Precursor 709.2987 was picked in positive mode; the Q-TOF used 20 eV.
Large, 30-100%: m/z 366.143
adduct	[2M+Na]+
formula	C18H21N3O4
fragments	366.143 C18H21N3NaO4+
